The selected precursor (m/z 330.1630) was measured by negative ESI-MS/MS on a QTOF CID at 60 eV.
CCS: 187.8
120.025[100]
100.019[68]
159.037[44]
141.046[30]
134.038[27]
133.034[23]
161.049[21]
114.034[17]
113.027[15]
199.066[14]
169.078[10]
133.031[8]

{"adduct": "[M-H]-", "neutral_mass": "331.1696", "formula": "C18H22FN3O2", "fragments": "199.066 C12H8FN2-; 159.037 C9H4FN2-; 141.046 C9H5N2-; 133.034 C8H4FN-; 120.025 C7H3FN-; 114.034 C8H4N-; 113.027 C8H3N-; 100.019 C7H2N-", "smiles": "N#Cc1cc(CN2CCC(C(O)C(=O)NC3CC3)CC2)ccc1F", "name": "2-{1-[(3-cyano-4-fluorophenyl)methyl]piperidin-4-yl}-N-cyclopropyl-2-hydroxyacetamide"}
